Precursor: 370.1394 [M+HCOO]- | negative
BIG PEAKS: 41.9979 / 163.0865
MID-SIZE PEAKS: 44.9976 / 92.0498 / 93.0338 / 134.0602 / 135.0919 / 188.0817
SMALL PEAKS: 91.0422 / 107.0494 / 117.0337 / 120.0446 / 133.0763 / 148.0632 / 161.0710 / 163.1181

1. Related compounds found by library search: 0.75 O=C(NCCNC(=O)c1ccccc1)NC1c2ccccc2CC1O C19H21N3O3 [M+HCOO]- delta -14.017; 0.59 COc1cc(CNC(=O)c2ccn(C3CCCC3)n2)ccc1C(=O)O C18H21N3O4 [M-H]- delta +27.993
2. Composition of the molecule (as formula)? C18H19N3O3
3. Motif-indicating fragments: 41.9979 = cyanate
4. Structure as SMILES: CN(C)C(=O)c1cccc(NC(=O)NC2COc3ccccc32)c1
5. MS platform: Orbitrap ID-X
6. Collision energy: 60% (normalized)
